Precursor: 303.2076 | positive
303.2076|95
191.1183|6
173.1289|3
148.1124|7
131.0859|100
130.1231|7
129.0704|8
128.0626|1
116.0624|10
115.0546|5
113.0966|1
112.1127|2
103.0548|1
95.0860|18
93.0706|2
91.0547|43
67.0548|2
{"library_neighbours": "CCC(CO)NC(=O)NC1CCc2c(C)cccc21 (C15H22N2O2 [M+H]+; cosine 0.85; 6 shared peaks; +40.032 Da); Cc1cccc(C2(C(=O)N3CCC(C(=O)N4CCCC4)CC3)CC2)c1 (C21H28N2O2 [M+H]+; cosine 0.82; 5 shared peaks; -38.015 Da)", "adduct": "[M+H]+", "candidate_formulas": "C18H26N2O2 (+3.0 ppm), C8H24F2N8O2 (+4.3 ppm), C15H27F5 (-9.8 ppm); 12 CHNOPSFCl formulas within 10 ppm", "formula": "C18H26N2O2", "fragments": "191.1183 C11H15N2O+; 148.1124 C10H14N+; 131.0859 C10H11+; 130.1231 C7H16NO+; 129.0704 C10H9+; 116.0624 C9H8+; 95.0860 C7H11+; 91.0547 C7H7+", "smiles": "O=C(NC1CCC(CO)CC1)NC1CCc2ccccc2C1", "instrument": "Bruker timsTOF Pro 2", "collision_energy": "stepped 20/40/60 eV", "ccs": "178.0"}
